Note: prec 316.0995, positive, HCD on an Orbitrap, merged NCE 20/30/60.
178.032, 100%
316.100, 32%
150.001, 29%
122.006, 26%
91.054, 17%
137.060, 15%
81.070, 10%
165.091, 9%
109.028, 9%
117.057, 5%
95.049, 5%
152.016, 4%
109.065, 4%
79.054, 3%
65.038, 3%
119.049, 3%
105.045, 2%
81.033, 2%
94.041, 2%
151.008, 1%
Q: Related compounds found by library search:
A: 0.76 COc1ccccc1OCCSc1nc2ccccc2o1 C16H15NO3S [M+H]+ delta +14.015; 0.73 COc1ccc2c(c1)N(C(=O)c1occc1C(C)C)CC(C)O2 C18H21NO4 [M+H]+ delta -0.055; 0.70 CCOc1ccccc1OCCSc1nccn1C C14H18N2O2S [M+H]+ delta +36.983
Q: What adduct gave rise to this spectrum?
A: [M+H]+
Q: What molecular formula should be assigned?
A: C17H17NO3S
Q: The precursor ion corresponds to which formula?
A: C17H18NO3S+
Q: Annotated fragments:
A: 178.032 C9H8NOS+, 165.091 C10H13O2+, 150.001 C7H4NOS+, 137.060 C8H9O2+, 122.006 C6H4NS+, 109.028 C6H5O2+, 91.054 C7H7+, 81.070 C6H9+
Q: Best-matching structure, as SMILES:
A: CCOc1ccc(OCCSc2nc3ccccc3o2)cc1
